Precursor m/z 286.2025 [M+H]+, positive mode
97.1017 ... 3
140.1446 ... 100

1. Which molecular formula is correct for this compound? C16H23N5
2. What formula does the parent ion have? C16H24N5+
3. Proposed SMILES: CN(Cc1nnnn1-c1ccccc1)C1CCCCCC1
4. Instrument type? Bruker timsTOF Pro 2
5. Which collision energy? 20 eV
6. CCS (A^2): 249.2
